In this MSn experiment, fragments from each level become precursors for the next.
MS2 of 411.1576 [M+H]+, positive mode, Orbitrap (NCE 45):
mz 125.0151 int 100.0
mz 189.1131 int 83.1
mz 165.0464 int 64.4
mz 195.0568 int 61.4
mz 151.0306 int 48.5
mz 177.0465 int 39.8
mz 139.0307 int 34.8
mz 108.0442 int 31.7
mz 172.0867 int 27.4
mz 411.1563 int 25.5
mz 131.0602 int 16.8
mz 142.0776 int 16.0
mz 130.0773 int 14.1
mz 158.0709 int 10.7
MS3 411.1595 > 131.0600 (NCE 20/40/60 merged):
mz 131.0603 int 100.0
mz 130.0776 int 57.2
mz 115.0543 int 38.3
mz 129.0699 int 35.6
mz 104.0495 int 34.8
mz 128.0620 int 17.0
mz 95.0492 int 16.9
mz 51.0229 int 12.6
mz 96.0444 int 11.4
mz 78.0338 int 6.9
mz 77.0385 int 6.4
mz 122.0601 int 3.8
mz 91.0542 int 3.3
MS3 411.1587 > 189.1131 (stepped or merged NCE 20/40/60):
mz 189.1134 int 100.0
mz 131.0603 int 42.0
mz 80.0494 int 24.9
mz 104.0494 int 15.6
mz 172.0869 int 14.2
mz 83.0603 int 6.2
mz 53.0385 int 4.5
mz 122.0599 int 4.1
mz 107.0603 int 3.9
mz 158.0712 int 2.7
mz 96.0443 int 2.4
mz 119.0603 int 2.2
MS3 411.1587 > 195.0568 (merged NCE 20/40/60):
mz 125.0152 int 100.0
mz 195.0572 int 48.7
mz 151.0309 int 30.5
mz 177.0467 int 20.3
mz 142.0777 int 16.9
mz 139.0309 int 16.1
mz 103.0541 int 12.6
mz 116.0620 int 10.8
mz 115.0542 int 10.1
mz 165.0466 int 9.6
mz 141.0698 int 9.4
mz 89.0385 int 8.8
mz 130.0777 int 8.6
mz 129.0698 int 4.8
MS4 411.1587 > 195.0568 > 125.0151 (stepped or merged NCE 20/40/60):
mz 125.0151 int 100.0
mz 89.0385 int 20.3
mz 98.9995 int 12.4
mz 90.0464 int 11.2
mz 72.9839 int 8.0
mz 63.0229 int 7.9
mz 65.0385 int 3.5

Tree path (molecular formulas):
C22H24ClN4O2+ -(C12H11ClO2)-> C10H13N4+
C22H24ClN4O2+ -(C11H12N4O)-> C11H12ClO+ -(C4H6O)-> C7H6Cl+
Formula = C22H23ClN4O2
Smiles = Cc1nccn1-c1ncccc1CNC(=O)C1(c2ccccc2Cl)CCOCC1
